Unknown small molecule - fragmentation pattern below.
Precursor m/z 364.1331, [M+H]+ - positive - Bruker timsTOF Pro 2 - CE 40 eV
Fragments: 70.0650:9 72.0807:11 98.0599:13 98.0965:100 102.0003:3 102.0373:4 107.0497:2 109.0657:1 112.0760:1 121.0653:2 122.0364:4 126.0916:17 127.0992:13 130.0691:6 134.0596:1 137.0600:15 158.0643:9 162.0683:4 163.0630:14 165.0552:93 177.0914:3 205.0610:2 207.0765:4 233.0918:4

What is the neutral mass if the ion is [M+H]+? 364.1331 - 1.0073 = 363.1258 Da.
Formula: C17H21N3O4S, +1.5 ppm, RDBE 9 (one of 94 candidates at 10 ppm).
Which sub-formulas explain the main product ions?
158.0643 C7H12NOS+, loss of C10H10N2O3
137.0600 C8H9O2+, loss of C9H13N3O2S
127.0992 C7H13NO+, loss of C10H9N2O3S
126.0916 C7H12NO+, loss of C10H10N2O3S
98.0965 C6H12N+, loss of C11H10N2O4S
98.0599 C5H8NO+, loss of C12H14N2O3S
72.0807 C4H10N+, loss of C13H12N2O4S
Formula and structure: C17H21N3O4S; C(=O)(C(C)Sc1nnc(-c2cc(OC)cc(OC)c2)o1)N1CCCC1
